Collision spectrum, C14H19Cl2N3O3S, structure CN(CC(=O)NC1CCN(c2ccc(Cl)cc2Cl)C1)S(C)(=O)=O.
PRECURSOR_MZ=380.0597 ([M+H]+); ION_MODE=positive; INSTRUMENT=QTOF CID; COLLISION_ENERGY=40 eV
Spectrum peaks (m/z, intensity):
mz = [122.0273, 151.0189, 164.0264, 171.9721, 173.9879, 178.0420, 179.0499, 185.9877, 212.0033, 213.0102, 214.0186, 227.0144, 229.0301, 231.0457, 241.0300, 257.0245, 269.0240, 380.0602]
abundance = [1000, 36, 46, 309, 401, 50, 87, 42, 121, 133, 910, 42, 32, 65, 58, 44, 22, 66]
annotation = ["C3H8NO2S+", "", "C9H7ClN+", "C7H4Cl2N+", "C7H6Cl2N+", "C10H9ClN+", "", "C8H6Cl2N+", "C10H8Cl2N+", "", "C10H10Cl2N+", "C10H9Cl2N2+", "C10H11Cl2N2+", "C10H13Cl2N2+", "C11H11Cl2N2+", "C11H11Cl2N2O+", "C12H11Cl2N2O+", "C14H20Cl2N3O3S+"]
